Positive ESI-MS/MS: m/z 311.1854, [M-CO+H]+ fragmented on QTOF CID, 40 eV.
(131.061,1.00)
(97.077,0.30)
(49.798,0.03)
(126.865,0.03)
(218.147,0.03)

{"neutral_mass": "338.1743", "candidate_formulas": "C14H22F4N4O (+0.2 ppm), C14H23ClN8 (-1.1 ppm), C13H27ClN4O4 (+2.8 ppm), C19H22N4O2 (-3.7 ppm); 37 CHNOPSFCl formulas within 10 ppm", "formula": "C19H22N4O2", "precursor_ion": "C18H23N4O+", "groups": "amide; tertiary amine; benzene ring; pyridine; piperazine", "smiles": "CNC(=O)c1ccc(C(=O)N2CCN(C)CC2c2ccccc2)cn1", "name": "N-methyl-5-(4-methyl-2-phenylpiperazine-1-carbonyl)pyridine-2-carboxamide"}
